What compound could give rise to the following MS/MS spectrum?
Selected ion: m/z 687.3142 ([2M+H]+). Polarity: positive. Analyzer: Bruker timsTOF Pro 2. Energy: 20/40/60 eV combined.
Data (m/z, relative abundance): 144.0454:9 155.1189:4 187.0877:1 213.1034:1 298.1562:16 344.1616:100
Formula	C18H21N3O4
Groups	carboxylic acid, amide, tertiary amine, nitrile, benzene ring, piperazine
Smiles	N#CCc1cccc(C(=O)N2CCN(C3(C(=O)O)CCOC3)CC2)c1
